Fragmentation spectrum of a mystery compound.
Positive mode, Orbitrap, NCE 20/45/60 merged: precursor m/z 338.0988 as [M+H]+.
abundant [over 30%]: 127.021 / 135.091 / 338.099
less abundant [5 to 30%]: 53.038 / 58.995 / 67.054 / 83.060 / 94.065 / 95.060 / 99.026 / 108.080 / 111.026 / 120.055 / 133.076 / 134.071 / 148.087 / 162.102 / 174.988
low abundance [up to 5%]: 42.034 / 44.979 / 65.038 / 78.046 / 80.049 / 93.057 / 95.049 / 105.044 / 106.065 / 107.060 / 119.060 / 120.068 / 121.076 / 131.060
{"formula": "C15H19N3O2S2", "smiles": "Cc1cc(C)c(S(=O)(=O)N2CCC=C(c3cnn(C)c3)C2)s1"}
